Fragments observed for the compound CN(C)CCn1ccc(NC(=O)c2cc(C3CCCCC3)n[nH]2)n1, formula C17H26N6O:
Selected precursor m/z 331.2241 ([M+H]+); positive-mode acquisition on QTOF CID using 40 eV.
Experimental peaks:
Mz 70.067 | intensity 9
Mz 72.082 | intensity 100
Mz 155.130 | intensity 4
Mz 177.103 | intensity 49
Mz 286.167 | intensity 2
CCS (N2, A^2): 189.2
